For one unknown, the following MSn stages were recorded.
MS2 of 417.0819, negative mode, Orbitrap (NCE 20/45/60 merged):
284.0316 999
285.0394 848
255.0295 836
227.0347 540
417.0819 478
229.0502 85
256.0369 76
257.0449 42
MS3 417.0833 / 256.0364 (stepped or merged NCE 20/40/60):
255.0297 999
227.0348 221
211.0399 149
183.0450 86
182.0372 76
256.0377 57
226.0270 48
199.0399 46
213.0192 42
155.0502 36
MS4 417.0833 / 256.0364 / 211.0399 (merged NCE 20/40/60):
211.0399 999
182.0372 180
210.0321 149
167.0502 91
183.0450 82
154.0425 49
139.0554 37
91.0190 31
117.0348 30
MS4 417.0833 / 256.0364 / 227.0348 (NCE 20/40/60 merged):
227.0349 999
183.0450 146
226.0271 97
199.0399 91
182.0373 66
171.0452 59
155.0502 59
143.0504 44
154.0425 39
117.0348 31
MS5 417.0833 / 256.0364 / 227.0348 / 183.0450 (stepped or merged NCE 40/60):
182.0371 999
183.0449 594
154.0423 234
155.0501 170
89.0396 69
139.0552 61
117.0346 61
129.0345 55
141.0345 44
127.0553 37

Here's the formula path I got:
C20H17O10-, minus C6H9O5 gives C14H8O5-, minus CHO2 gives C13H7O3-
C20H17O10-, minus C6H9O5 gives C14H8O5-, minus CHO gives C13H7O4-, minus CO2 gives C12H7O2-
- Which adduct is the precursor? [M-H]-
- Elemental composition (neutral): C20H18O10
- Assigned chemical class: Flavonoids / Flavonoid glycosides
- Common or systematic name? Juglanin
- Write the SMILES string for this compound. O=c1c(OC2OC(CO)C(O)C2O)c(-c2ccc(O)cc2)oc2cc(O)cc(O)c12
- Occurs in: Rosa gallica, Polygonum aviculare, Phlebodium decumanum and 24 more
